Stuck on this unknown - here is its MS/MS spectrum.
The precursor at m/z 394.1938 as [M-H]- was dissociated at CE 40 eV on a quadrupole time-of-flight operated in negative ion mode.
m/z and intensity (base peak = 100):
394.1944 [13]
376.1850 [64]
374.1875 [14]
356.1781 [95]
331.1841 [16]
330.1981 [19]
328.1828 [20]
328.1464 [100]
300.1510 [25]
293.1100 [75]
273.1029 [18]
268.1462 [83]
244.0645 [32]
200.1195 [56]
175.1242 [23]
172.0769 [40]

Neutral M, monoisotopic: 395.2009. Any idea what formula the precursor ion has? C23H25FN3O2-. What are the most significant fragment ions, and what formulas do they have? 376.1850 C23H23FN3O-; 356.1781 C20H23FN3O2-; 328.1464 C18H19FN3O2-; 300.1510 C20H18N3-; 293.1100 C18H14FN2O-; 200.1195 C12H14N3-; 175.1242 C11H15N2-; 172.0769 C11H10NO-. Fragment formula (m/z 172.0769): C11H10NO-. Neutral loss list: H2O (water) to 376.1850. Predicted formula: C23H26FN3O2. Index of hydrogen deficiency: 12. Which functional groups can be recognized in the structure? amide; aniline nitrogen; benzene ring; piperidine; aryl fluoride. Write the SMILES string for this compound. NC(=O)c1cc(N2CCCCC2)ccc1NC(=O)C1(Cc2ccccc2F)CC1.
